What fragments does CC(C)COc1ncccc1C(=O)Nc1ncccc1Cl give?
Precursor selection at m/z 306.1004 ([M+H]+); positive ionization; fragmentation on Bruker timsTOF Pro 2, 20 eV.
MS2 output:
122.0241	999	C6H4NO2+
250.0382	667	C11H9ClN3O2+
178.0866	507	C10H12NO2+
306.1010	470	C15H17ClN3O2+
129.0218	237	C5H6ClN2+
Collision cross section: 166.6
